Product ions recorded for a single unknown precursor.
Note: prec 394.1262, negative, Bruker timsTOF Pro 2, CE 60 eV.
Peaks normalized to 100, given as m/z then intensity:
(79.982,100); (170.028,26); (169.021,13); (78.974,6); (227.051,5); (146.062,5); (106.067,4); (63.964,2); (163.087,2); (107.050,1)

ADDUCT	[M-H]-
NEUTRAL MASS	395.1337
PRECURSOR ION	C18H24N3O3S2-
FRAGMENTS	170.028 C7H8NO2S-, 169.021 C7H7NO2S-, 146.062 C9H8NO-, 79.982 H2NO2S-, 78.974 HNO2S-
FORMULA	C18H25N3O3S2
RDBE	8
GROUPS	amide, sulfonamide, benzene ring, thiazole
SMILES	Cc1ccc(S(N)(=O)=O)cc1C(=O)N(C)C(C)c1sc(C(C)C)nc1C
